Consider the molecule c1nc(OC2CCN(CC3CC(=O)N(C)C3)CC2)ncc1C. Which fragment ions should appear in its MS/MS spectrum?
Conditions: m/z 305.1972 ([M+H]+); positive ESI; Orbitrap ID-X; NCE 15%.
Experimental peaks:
195.149 100
98.096 93
58.065 83
305.197 54
